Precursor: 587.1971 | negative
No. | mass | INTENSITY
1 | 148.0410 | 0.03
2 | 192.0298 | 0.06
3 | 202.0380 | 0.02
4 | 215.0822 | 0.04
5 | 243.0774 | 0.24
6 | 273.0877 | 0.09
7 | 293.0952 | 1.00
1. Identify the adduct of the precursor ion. [2M-H]-
2. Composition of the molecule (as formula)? C14H15FN2O4
3. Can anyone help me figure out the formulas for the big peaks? 273.0877 C14H13N2O4-, 243.0774 C13H11N2O3-, 215.0822 C12H11N2O2-
4. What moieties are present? amide; lactam; alcohol; benzene ring; pyrrolidine
5. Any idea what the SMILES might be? c1cc2c(cc1C(=O)N1CC(F)CC1CO)NC(=O)CO2
6. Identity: 6-[(2S,4S)-4-fluoro-2-(hydroxymethyl)pyrrolidine-1-carbonyl]-3,4-dihydro-2H-1,4-benzoxazin-3-one
7. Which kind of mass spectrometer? Bruker timsTOF Pro 2
8. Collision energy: 20/40/60 eV combined
9. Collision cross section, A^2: 234.6
